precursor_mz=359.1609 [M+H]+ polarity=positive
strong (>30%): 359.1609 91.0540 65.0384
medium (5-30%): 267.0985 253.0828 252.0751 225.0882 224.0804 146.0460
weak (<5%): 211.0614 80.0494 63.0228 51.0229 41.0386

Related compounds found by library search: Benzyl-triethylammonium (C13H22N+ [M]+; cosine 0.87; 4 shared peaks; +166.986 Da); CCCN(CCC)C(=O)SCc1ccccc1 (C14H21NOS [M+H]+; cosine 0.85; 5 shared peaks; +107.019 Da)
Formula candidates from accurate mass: C20H18N6O (-1.6 ppm), C12H20ClFN10 (-2.4 ppm), C11H26N4O7S (+3.9 ppm); 36 CHNOPSFCl formulas within 5 ppm
Identify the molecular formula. C20H18N6O
Label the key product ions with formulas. 267.0985 C13H11N6O+, 253.0828 C12H9N6O+, 252.0751 C12H8N6O+, 225.0882 C11H9N6+, 146.0460 C6H4N5+, 91.0540 C7H7+, 65.0384 C5H5+, 63.0228 C5H3+
What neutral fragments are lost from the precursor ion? C7H8 (toluene) to 267.0985
Which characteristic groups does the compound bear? methoxy; aniline nitrogen; benzene ring; pyrimidine
Please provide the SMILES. COc1ccc(Nc2nc(NCc3ccccc3)c3nccnc3n2)cc1
Instrument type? Orbitrap ID-X, MSn scans merged into one pseudo-MS2
Which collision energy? merged NCE 20/40/60
